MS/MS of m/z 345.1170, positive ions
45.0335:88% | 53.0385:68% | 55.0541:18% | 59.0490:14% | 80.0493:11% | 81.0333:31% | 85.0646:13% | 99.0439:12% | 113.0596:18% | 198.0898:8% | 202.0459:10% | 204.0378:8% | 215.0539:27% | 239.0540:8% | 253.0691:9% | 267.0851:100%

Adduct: [M+H]+
Formula: C14H15F3N4O3
Fragments: 267.0851 C12H10F3N4+; 215.0539 C8H6F3N4+; 81.0333 C5H5O+; 53.0385 C4H5+; 45.0335 C2H5O+
Groups: carboxylic acid; methoxy; pyrrolidine; pyrazole; trifluoromethyl
Smiles: COCC1(C(=O)O)CCN(c2nccn3nc(C(F)(F)F)cc23)C1
Instrument: Orbitrap ID-X
Collision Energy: NCE 60%
